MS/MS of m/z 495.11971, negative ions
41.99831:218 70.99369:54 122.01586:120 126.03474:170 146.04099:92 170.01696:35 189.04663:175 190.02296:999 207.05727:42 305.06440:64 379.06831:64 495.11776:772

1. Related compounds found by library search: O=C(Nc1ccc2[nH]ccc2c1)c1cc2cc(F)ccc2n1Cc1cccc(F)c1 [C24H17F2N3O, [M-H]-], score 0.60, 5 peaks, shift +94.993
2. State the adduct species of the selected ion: [M-H]-
3. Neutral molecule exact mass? 496.1271
4. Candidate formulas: C24H16F4N6O2 (-0.2 ppm), C14H27Cl2F5N4O5 (-1.8 ppm), C16H23F3N8O3S2 (-3.4 ppm); 240 CHNOPSFCl formulas within 5 ppm
5. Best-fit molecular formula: C24H16F4N6O2
6. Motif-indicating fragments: 41.99831 = cyanate
7. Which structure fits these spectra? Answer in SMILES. c1(F)ccc2c(C(=O)Nc3c(C(F)(F)F)nn(Cc4ccc(C#N)cc4)c3C)cc(C(N)=O)nc2c1
8. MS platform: Orbitrap ID-X, MSn scans merged into one pseudo-MS2
9. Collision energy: merged NCE 20/40/45/60
